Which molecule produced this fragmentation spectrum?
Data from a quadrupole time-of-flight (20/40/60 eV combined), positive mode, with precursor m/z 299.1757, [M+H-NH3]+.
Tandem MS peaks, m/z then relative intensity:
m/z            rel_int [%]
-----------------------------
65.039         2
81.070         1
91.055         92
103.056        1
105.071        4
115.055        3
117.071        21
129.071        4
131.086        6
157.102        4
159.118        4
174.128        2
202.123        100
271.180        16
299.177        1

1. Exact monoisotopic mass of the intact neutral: 315.1947
2. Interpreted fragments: 202.123 C13H16NO+, 117.071 C9H9+, 91.055 C7H7+
3. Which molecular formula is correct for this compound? C18H25N3O2
4. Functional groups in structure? amide; urea; benzene ring; piperidine; pyrrolidine
5. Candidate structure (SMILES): NC(=O)C1CCCN1C(=O)N1CCC(Cc2ccccc2)CC1
